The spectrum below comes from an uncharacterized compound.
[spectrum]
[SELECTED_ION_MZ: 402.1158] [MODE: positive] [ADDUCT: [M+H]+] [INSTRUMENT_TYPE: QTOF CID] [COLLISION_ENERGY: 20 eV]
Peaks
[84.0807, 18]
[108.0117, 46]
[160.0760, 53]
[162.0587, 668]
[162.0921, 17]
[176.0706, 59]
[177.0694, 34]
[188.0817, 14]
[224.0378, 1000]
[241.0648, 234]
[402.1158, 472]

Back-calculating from [M+H]+, 402.1158 - 1.0073 yields a neutral mass of 401.1085 Da.
170 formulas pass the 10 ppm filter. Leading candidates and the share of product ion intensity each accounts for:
C24H19NO3S -0.1 ppm, 100%
C22H13F2N5O -0.7 ppm, 100%
C12H19F4N7S2 +1.4 ppm, 100%
C16H23N3O5S2 +1.5 ppm, 100%
The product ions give C16H23N3O5S2 and C24H19NO3S the same support; formula: C16H23N3O5S2 (+1.5 ppm, RDBE 7).
Proposed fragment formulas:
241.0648 C10H13N2O3S+, loss of C6H11NO2S
224.0378 C10H10NO3S+, loss of C6H14N2O2S
177.0694 C6H13N2O2S+, loss of C10H11NO3S
162.0587 C6H12NO2S+, loss of C10H12N2O3S
160.0760 C10H10NO+, loss of C6H14N2O4S2
108.0117 C2H6NO2S+, loss of C14H18N2O3S
Correct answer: CS(=O)(=O)N1CCC(NS(=O)(=O)c2ccc(N3CCCC3=O)cc2)CC1 with formula C16H23N3O5S2
